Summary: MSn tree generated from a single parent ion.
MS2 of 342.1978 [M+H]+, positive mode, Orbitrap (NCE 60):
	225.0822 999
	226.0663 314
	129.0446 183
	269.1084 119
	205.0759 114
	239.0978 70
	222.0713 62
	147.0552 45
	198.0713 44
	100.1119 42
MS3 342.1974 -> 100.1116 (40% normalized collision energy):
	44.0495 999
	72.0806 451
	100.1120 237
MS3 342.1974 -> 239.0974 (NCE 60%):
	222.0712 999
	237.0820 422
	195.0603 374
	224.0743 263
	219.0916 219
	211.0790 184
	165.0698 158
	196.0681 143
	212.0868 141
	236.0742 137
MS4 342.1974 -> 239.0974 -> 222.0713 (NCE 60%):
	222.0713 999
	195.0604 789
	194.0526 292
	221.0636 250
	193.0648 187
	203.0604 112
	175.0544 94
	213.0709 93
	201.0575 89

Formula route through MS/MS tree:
C20H25FN3O+ -(C14H11FN2O)-> C6H14N+
C20H25FN3O+ -(C5H13NO)-> C15H12FN2+ -(H3N)-> C15H9FN+
formula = C20H24FN3O
smiles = CCN(CC)CCN1C(=O)c2ccccc2NC1c1cccc(F)c1
